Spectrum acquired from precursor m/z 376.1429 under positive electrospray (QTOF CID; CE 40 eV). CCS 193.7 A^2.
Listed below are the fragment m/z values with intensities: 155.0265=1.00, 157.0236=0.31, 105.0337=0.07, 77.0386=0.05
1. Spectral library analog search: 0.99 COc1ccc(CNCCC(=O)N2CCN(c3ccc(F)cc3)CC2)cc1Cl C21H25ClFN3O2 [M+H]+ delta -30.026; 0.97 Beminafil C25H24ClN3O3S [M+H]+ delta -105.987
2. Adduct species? [M+H]+
3. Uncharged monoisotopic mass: 375.1350
4. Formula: C19H22ClN3O3
5. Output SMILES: COc1ccc(CN(C)CC(=O)Nc2ccc(NC(C)=O)cc2)cc1Cl
